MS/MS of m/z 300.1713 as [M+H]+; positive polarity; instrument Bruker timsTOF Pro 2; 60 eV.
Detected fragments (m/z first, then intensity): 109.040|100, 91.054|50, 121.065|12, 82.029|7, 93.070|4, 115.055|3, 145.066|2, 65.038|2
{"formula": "C17H21N3O2", "smiles": "COc1ccccc1CC1CCCN1C(=O)c1cn[nH]c1C", "name": "4-{2-[(2-methoxyphenyl)methyl]pyrrolidine-1-carbonyl}-5-methyl-1H-pyrazole"}
